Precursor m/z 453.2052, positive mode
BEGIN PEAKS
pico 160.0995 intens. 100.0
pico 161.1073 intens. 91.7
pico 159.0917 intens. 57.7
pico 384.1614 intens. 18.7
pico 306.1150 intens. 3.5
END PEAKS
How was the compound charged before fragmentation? [M]+. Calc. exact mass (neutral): 453.2052. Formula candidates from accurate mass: C28H27N3O3 (+1.1 ppm), C24H31F3NO2P (+2.9 ppm), C15H29ClF5N7O (+3.4 ppm); 81 CHNOPSFCl formulas within 5 ppm. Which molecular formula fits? C28H27N3O3. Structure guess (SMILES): O(CC)c1ccc(N2C(=O)C3C(c4ccccc4)N4CCCN4C3(c3ccccc3)C2=O)cc1. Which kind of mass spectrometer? Orbitrap ID-X. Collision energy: NCE 20%.
